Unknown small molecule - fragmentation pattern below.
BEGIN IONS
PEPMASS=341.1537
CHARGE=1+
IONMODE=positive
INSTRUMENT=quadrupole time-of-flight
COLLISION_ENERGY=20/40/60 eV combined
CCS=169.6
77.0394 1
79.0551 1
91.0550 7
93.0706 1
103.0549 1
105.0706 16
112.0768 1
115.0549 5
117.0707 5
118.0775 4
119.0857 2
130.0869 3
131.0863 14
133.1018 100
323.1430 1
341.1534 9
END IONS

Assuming [M+H]+, subtracting the adduct gives 341.1537 - 1.0073 = 340.1464 Da for the neutral.
Taking C16H24N2O4S from the 60 candidates at 10 ppm (+2.2 ppm error, RDBE 6).
Product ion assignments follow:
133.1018 C10H13+, loss of C6H12N2O4S
131.0863 C10H11+, loss of C6H14N2O4S
117.0707 C9H9+, loss of C7H16N2O4S
105.0706 C8H9+, loss of C8H16N2O4S
91.0550 C7H7+, loss of C9H18N2O4S; benzyl/tropylium
Annotation: Cc1cccc(C)c1CCNS(=O)(=O)N1CCC(C(=O)O)CC1, C16H24N2O4S
